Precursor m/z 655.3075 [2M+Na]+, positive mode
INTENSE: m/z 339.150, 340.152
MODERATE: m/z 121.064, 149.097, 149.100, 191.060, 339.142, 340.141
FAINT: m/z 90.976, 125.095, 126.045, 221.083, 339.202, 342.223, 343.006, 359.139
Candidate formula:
C18H21FN2O2
Please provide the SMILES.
O(CC)c1ccc(C(C)NC(=O)NCc2ccccc2F)cc1
Instrument:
Bruker timsTOF Pro 2
CE:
60 eV
CCS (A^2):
248.5
